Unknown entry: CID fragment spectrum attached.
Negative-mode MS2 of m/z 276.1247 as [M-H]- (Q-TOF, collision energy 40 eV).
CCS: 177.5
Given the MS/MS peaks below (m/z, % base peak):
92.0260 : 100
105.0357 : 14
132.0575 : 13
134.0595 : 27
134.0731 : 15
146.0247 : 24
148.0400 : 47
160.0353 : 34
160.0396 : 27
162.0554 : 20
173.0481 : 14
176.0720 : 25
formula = C15H19NO4
name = 2-{1-[4-(cyclopropylmethoxy)phenyl]-N-methylformamido}propanoic acid
smiles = CC(C(=O)O)N(C)C(=O)c1ccc(OCC2CC2)cc1
